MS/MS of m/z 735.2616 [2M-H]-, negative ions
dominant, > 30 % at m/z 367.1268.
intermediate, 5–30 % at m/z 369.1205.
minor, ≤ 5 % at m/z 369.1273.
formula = C16H24N4O2S2
fragments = 367.1268 C16H23N4O2S2-
instrument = Bruker timsTOF Pro 2
collision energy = 40 eV
ccs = 248.4
